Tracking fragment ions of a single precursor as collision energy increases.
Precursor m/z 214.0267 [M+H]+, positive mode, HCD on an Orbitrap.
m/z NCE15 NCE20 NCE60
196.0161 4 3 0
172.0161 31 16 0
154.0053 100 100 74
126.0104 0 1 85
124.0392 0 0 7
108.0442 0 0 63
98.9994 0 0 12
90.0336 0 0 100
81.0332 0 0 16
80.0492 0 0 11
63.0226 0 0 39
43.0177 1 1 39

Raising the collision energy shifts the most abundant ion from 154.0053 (C7H5ClNO+) to 90.0336 (C6H4N+).
Q: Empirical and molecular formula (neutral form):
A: C9H8ClNO3
Q: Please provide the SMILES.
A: CC(=O)Nc1c(Cl)cccc1C(=O)O
